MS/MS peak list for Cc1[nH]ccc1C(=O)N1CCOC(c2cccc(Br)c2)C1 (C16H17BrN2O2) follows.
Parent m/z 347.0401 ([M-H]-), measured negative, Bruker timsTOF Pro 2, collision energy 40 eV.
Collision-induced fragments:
78.919:100 "Br-",
80.051:41 "C5H6N-",
105.045:2 "C6H5N2-",
108.045:3 "C6H6NO-",
119.061:3 "C7H7N2-",
163.086:4 "C9H11N2O-",
196.960:7 "C8H6BrO-",
209.993:15 "C9H9BrN-",
240.004:24 "C10H11BrNO-",
347.040:31 "C16H16BrN2O2-"
Ion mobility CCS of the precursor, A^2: 178.5
